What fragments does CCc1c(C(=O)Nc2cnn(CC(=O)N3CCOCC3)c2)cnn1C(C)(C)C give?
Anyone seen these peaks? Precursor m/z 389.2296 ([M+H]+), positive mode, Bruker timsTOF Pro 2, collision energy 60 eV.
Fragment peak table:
123.0557 | 999 (C6H7N2O+)
96.0559 | 202 (C4H6N3+)
100.0761 | 121 (C5H10NO+)
189.0777 | 89 (C9H9N4O+)
190.0850 | 75
95.0607 | 55 (C5H7N2+)
218.1043 | 34 (C10H12N5O+)
69.0454 | 31 (C3H5N2+)
108.0322 | 21
